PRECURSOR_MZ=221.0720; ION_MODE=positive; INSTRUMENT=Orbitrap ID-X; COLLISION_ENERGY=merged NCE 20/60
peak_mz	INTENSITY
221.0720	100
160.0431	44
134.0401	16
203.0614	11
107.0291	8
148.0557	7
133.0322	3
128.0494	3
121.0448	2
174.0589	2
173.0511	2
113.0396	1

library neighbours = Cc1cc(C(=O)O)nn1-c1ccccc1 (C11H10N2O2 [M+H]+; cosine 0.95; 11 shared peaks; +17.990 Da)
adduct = [M+H]+
formula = C11H9FN2O2
groups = carboxylic acid; benzene ring; pyrazole; aryl fluoride
smiles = Cc1cc(C(=O)O)nn1-c1ccc(F)cc1
